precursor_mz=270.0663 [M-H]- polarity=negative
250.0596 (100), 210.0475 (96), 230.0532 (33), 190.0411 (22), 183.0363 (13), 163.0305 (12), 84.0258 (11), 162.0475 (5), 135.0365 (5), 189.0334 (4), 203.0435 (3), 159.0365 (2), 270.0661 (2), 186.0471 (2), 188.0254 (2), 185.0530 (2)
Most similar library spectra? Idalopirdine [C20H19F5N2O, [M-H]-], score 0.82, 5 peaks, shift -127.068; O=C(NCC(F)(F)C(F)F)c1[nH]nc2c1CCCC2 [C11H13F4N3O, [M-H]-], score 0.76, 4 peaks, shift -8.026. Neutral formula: C12H9F4N3. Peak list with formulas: 250.0596 C12H7F3N3-, 230.0532 C12H6F2N3-, 210.0475 C12H5FN3-. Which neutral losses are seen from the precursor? FH (hydrogen fluoride) to 250.0596. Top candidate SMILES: Fc1ccc2ncnc(NC3CC3C(F)(F)F)c2c1. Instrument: Bruker timsTOF Pro 2. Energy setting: stepped 20/40/60 eV. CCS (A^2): 161.8.
